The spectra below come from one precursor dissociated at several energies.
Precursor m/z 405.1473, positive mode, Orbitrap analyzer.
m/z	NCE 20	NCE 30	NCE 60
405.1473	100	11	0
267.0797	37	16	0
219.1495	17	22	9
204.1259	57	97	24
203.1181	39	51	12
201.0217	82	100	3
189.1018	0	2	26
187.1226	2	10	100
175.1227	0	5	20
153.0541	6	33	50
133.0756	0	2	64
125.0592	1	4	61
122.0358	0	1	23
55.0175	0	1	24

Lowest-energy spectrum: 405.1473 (C20H25N2O5S+) on top. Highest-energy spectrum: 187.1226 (C12H15N2+) on top.
How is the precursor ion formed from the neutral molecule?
[M+H]+
Assigned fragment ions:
267.0797 C12H15N2O3S+, 204.1259 C12H16N2O+, 203.1181 C12H15N2O+, 201.0217 C8H9O4S+, 189.1018 C11H13N2O+, 187.1226 C12H15N2+, 175.1227 C11H15N2+, 133.0756 C8H9N2+
Formula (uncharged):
C20H24N2O5S
Give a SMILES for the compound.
COc1ccc(S(=O)(=O)Nc2ccc(C)c(N3CCCCC3=O)c2)c(OC)c1
